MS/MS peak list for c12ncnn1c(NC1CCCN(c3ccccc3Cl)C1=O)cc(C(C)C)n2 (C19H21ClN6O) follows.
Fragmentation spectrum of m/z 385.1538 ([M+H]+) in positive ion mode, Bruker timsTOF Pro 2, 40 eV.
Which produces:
**high** 180.0579
**mid** 230.1410,385.1552,178.1095,163.0968
**low** 208.0529,138.0112,137.0828
CCS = 194.2
